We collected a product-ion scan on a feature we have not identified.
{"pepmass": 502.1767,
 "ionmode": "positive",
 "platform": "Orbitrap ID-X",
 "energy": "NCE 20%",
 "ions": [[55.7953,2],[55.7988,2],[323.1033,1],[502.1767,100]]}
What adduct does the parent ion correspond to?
[M+H]+
Formula:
C28H24FN3O5
Give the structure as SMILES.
c1cc(Oc2ccnc3cc(OC)c(OC)cc23)ccc1NC(=O)C1(C(=O)Nc2ccc(F)cc2)CC1
Compound:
Cabozantinib
